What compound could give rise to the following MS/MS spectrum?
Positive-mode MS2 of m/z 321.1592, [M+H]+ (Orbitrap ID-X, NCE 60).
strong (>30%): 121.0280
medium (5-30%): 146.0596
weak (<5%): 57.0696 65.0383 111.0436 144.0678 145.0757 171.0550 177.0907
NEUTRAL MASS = 320.1525
FORMULA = C20H20N2O2
SMILES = N(C(=O)c1ccc(OCC(C)C)cc1)c1cccc2ncccc12
